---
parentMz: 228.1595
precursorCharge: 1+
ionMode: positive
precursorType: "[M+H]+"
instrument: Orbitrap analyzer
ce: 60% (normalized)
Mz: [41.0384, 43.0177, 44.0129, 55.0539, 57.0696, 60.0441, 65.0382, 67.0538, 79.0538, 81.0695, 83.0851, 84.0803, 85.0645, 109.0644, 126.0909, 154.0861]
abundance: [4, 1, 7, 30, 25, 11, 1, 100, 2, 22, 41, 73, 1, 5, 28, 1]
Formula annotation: C12H21NO3. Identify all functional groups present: carboxylic acid; amide. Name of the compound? 1-[(tert-butylcarbamoyl)methyl]cyclopentane-1-carboxylic acid. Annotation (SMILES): CC(C)(C)NC(=O)CC1(C(=O)O)CCCC1.
